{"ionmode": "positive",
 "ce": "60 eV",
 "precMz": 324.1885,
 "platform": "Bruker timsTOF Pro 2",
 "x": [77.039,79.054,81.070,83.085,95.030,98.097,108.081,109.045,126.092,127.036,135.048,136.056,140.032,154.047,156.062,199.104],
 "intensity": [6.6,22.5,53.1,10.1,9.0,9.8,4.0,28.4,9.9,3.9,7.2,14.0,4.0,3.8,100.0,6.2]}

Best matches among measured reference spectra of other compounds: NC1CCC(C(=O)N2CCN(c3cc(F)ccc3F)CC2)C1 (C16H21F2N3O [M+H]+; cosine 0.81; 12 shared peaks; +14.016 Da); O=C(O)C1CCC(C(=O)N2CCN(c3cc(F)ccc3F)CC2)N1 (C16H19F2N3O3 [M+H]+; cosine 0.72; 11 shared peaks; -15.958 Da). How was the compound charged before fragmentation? [M+H]+. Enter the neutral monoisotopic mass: 323.1809. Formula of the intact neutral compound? C17H23F2N3O. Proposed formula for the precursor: C17H24F2N3O+. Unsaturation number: 7. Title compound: 3-[4-(2,5-difluorophenyl)piperazine-1-carbonyl]cyclohexan-1-amine. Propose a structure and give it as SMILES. NC1CCCC(C(=O)N2CCN(c3cc(F)ccc3F)CC2)C1.
